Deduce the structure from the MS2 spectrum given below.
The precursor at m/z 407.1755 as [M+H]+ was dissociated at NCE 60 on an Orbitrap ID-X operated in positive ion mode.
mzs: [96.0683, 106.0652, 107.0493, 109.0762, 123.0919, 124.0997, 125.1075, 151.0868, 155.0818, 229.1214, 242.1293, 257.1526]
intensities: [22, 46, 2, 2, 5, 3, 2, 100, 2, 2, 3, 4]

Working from [M+H]+: M = 407.1755 - 1.0073 = 406.1682 Da.
We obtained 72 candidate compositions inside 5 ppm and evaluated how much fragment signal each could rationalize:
C18H24FN6O2P 0.0 ppm, 100%
C19H23F5N2O2 +0.6 ppm, 100%
C17H20F2N8O2 +1.2 ppm, 100%
C19H26N4O4S +1.8 ppm, 100%
Same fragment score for C19H26N4O4S and C19H23F5N2O2; reported formula C19H26N4O4S (error +1.8 ppm, RDBE 9).
Explained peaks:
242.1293 C14H16N3O+, loss of C5H11NO3S
151.0868 C8H11N2O+, loss of C11H16N2O3S
124.0997 C7H12N2+, loss of C12H15N2O4S
123.0919 C7H11N2+, loss of C12H16N2O4S
106.0652 C7H8N+, loss of C12H19N3O4S
96.0683 C5H8N2+, loss of C14H19N2O4S
Substructure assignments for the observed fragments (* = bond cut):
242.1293 *c1ccc(NC(=O)c2cc(CCC)nn2C)cc1
151.0868 *C(=O)c1cc(CCC)nn1C
124.0997 *c1cc(CCC)nn1C
123.0919 *c1cc(CCC)nn1C
Matched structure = 1-methyl-N-{4-[(4-morpholinylsulfonyl)methyl]phenyl}-3-propyl-1H-pyrazole-5-carboxamide, C19H26N4O4S, CCCc1cc(C(=O)Nc2ccc(CS(=O)(=O)N3CCOCC3)cc2)n(C)n1
Isomers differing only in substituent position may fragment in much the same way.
